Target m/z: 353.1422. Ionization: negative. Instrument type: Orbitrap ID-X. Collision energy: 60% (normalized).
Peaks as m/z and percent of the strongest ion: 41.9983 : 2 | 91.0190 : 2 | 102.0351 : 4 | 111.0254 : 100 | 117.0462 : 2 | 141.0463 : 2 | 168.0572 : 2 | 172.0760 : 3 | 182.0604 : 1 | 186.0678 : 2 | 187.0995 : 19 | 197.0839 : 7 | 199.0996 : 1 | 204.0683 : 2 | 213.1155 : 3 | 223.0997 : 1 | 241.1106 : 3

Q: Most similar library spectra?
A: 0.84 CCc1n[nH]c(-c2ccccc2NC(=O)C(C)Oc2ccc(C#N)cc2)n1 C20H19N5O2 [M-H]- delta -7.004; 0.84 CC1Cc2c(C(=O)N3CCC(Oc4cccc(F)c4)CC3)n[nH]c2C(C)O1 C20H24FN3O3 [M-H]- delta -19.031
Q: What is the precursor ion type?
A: [M-H]-
Q: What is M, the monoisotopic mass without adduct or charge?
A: 354.1492
Q: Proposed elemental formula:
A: C19H19FN4O2
Q: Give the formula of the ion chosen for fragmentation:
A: C19H18FN4O2-
Q: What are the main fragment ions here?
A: 111.0254 C6H4FO-, 102.0351 C7H4N-
Q: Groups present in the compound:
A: amide, benzene ring, aryl fluoride
Q: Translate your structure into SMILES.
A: CCc1nc(-c2ccccc2NC(=O)C(C)Oc2ccccc2F)n[nH]1
Q: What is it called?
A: N-[2-(3-ethyl-1H-1,2,4-triazol-5-yl)phenyl]-2-(2-fluorophenoxy)propanamide
